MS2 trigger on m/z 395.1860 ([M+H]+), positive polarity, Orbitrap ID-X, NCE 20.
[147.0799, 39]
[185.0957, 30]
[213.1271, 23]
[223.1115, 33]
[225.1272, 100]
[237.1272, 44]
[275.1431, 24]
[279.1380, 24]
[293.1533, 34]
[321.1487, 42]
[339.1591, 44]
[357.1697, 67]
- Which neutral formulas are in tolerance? C25H30S2 (-0.4 ppm), C21H27FO6 (-1.1 ppm), C18H27N4O4P (+4.4 ppm); 47 CHNOPSFCl formulas within 5 ppm
- Suggest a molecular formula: C21H27FO6
- What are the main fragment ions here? 357.1697 C21H25O5+; 237.1272 C17H17O+; 225.1272 C16H17O+
- Superclass/class: Lipids and lipid-like molecules > Steroids and steroid derivatives > Hydroxysteroids
- Best-matching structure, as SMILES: CC12C=CC(=O)C=C1CCC1C3CC(O)C(O)(C(=O)CO)C3(C)CC(O)C12F
- Exam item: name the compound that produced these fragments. triamcinolone
